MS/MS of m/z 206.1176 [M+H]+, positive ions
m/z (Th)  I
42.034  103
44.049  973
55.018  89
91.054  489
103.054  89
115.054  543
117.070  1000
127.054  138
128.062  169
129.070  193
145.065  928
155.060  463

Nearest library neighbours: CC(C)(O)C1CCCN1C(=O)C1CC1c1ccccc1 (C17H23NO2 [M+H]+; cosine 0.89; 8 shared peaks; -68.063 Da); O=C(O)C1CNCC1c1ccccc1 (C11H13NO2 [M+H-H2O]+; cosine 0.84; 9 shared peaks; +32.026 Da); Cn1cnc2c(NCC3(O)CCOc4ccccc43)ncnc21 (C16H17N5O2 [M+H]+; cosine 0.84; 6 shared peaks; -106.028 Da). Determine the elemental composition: C12H15NO2. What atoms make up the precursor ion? C12H16NO2+. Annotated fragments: 145.065 C10H9O+, 117.070 C9H9+, 44.049 C2H6N+. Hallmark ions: 91.054 = benzyl/tropylium. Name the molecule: 1-methyl-4-phenylpyrrolidine-3-carboxylic acid. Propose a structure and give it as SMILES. CN1CC(C(=O)O)C(c2ccccc2)C1. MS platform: Orbitrap ID-X. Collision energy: 60% (normalized).
